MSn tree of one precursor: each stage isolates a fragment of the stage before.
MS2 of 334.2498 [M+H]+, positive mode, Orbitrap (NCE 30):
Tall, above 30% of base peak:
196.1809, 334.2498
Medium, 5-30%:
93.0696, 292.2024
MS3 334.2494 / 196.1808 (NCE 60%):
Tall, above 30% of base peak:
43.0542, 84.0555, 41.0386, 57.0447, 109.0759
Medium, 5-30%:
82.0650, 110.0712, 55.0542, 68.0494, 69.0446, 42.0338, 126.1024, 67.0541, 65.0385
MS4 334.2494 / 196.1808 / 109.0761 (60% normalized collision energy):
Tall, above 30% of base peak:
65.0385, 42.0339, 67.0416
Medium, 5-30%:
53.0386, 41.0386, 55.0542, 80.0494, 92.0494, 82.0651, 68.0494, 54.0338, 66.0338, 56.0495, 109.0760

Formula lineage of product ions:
C19H32N3O2+, minus C8H10O2 gives C11H22N3+, minus C5H13N gives C6H9N2+
Give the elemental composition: C19H31N3O2
Annotation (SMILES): CC(C)CCn1ncc(NC(=O)C2CC23CCOCC3)c1C(C)C
